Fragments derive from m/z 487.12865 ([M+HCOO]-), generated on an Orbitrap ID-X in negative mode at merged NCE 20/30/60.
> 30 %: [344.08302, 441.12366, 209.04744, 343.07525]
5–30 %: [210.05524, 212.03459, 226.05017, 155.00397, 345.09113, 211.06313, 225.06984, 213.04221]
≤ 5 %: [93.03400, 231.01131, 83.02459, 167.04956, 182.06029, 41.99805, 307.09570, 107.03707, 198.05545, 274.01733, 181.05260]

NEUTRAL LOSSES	CH2O2 (formic acid from the adduct) to 441.12366
FORMULA	C21H22N4O5S
GROUPS	amide, sulfonamide, benzene ring
SMILES	Cc1nc(COc2ccc(C(=O)Nc3ccc(S(=O)(=O)N(C)C4CC4)cc3)cc2)no1
